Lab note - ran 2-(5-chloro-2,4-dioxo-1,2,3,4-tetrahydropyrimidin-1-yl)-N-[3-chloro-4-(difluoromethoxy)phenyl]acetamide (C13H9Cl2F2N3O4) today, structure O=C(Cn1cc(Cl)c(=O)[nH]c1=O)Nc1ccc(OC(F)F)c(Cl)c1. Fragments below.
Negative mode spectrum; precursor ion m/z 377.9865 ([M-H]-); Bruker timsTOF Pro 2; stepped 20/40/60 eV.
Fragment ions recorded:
{"data": [[115.991,95],[144.981,52,"C4H2ClN2O2-"],[184.974,5],[243.998,3],[271.009,3],[290.991,28],[299.004,14],[377.987,100,"C13H8Cl2F2N3O4-"]]}
Collision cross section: 179.2
